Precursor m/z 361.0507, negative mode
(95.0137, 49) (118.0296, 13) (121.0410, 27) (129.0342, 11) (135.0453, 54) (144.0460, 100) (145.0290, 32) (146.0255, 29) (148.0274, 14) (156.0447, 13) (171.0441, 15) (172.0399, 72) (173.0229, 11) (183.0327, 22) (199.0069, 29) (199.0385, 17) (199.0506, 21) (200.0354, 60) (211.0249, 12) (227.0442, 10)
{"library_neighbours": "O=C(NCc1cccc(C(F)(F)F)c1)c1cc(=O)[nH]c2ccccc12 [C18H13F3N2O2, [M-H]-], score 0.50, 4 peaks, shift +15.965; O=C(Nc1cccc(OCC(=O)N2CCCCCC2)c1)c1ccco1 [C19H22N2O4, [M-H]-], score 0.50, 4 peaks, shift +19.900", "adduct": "[M-H]-", "neutral_mass": "362.0573", "formula": "C16H14N2O6S", "smiles": "O=C1COc2ccc(NS(=O)(=O)c3ccc4c(c3)OCCO4)cc2N1", "name": "N-(3-oxo-3,4-dihydro-2H-1,4-benzoxazin-6-yl)-2,3-dihydro-1,4-benzodioxine-6-sulfonamide", "instrument": "Bruker timsTOF Pro 2", "collision_energy": "60 eV", "ccs": "183.6"}
